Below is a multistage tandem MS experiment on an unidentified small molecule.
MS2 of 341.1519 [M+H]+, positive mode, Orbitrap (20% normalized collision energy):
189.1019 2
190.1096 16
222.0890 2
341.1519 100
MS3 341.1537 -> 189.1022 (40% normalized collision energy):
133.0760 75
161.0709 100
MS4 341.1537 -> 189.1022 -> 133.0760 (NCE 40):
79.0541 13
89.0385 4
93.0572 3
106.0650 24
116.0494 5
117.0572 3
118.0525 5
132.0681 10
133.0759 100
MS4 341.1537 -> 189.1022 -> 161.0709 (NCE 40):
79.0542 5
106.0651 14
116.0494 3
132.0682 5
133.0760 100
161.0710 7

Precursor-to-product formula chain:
C16H25N2O4S+ -(C5H12O3S)-> C11H13N2O+ -(C3H4O)-> C8H9N2+
C16H25N2O4S+ -(C5H12O3S)-> C11H13N2O+ -(C2H4)-> C9H9N2O+
Q: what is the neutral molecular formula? C16H24N2O4S. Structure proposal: CCN1C(=O)CCc2cc(NS(=O)(=O)CCOC(C)C)ccc21.
